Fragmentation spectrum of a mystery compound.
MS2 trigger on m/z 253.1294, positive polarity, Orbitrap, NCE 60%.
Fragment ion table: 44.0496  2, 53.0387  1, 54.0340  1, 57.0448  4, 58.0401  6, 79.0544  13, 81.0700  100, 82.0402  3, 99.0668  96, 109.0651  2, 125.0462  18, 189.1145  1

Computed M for [M+H]+: 253.1294 - 1.0073 = 252.1221
6 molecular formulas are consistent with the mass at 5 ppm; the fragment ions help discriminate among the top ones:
C9H18F2N4S +0.4 ppm, 91%
C11H16N4O3 -0.5 ppm, 99%
C6H17ClN8O +2.9 ppm, 85%
C8H17FN4O4 -5.0 ppm, 86%
The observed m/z 125.0462 matches C4H5N4O+, which is contained in C11H16N4O3 and absent from C9H18F2N4S.
Fragment-based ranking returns C11H16N4O3; error = -0.5 ppm, RDBE = 6.
Explaining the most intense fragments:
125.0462 C4H5N4O+, loss of C7H12O2
99.0668 C3H7N4+, loss of C8H10O3
81.0700 C6H9+, loss of C5H8N4O3
79.0544 C6H7+, loss of C5H10N4O3
Suggested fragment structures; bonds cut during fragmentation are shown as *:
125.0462 *C(=O)Nc1n[nH]c(C)n1
99.0668 *Nc1n[nH]c(C)n1
81.0700 *C1CCCC(*)C1
79.0544 *C1CCCC(*)C1
Structure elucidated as n1[nH]c(C)nc1NC(=O)C1CCCC(C(=O)O)C1; its formula is C11H16N4O3.
